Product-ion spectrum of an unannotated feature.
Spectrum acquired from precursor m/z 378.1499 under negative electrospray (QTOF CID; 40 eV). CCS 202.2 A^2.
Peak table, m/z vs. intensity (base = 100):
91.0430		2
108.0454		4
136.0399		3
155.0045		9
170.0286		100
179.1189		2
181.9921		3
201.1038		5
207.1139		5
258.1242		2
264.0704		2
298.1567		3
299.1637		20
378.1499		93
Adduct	[M-H]-
Neutral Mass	379.1566
Precursor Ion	C18H24N3O4S-
Fragments	299.1637 C17H21N3O2-, 207.1139 C11H15N2O2-, 201.1038 C12H13N2O-, 170.0286 C7H8NO2S-, 155.0045 C6H5NO2S-
Formula	C18H25N3O4S
Rdbe	8
Groups	amide; sulfone; urea; benzene ring; piperidine; pyrrolidine
Smiles	C1CN(C(=O)N2CCCC2)CCC1C(=O)Nc1cccc(S(C)(=O)=O)c1
